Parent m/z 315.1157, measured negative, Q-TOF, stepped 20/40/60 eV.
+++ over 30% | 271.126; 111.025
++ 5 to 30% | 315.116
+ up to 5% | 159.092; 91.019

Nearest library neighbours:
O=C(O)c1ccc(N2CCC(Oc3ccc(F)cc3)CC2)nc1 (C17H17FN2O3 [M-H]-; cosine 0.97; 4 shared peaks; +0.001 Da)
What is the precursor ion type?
[M-H]-
Q: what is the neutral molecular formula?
C17H17FN2O3
Please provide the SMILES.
O=C(O)c1ccc(N2CCC(Oc3cccc(F)c3)CC2)nc1
